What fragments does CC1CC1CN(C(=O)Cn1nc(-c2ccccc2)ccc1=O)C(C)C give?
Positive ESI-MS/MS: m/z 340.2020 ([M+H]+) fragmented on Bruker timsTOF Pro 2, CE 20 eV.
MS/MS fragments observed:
128.1444 <27> C8H18N+, 185.0717 <27> C11H9N2O+, 213.0665 <100> C12H9N2O2+, 272.1395 <5> C15H18N3O2+, 340.2021 <7> C20H26N3O2+
